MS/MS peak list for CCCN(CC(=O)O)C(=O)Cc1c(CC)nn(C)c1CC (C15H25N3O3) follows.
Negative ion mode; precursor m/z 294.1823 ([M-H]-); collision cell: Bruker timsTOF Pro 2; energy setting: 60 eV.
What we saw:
tall: m/z 116.0721 [C5H10NO2-], 162.0800 [C9H10N2O-]
medium: m/z 133.0401, 133.0779 [C8H9N2-], 135.0922 [C8H11N2-], 147.0566 [C8H7N2O-], 161.0717 [C9H9N2O-]
short: m/z 107.0380 [C6H5NO-], 119.0512, 120.0681, 148.0657 [C8H8N2O-]
